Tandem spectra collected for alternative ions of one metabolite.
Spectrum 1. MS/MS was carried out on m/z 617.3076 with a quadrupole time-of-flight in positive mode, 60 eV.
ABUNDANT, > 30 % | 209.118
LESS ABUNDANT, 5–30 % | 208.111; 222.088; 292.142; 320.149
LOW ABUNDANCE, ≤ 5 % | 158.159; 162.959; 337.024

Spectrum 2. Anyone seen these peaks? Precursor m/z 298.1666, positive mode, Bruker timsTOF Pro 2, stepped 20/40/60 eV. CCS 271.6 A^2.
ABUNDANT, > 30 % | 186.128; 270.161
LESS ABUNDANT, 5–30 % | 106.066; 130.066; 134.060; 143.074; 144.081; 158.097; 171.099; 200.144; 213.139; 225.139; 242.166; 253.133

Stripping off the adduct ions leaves 297.1592 from 617.3076 as [2M+Na]+; 297.1593 from 298.1666 as [M+H]+.
formula: C16H19N5O
fragments: from the [2M+Na]+ precursor, 320.149 C16H19N5NaO+; 222.088 C13H13NNaO+; 209.118 C13H16NNa+; 208.111 C13H15NNa+
smiles: CC12CCCCC1N(C(=O)Cn1cnnn1)c1ccccc12
name: 1-[(4aS,9aS)-4a-methyl-2,3,4,4a,9,9a-hexahydro-1H-carbazol-9-yl]-2-(1H-1,2,3,4-tetrazol-1-yl)ethan-1-one
